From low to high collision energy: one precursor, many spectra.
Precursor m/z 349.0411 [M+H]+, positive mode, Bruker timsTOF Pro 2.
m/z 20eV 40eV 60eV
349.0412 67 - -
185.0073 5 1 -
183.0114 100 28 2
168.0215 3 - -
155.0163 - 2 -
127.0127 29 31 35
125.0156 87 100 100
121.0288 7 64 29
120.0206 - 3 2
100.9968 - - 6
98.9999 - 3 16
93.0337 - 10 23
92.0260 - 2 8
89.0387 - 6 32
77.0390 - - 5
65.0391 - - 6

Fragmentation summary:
125.0156 C7H6Cl+, 89.0387 C7H5+
Give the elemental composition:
C16H13ClN2O3S
Give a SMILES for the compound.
CS(=O)(=O)c1ccc(-c2nc(Cc3ccccc3Cl)no2)cc1
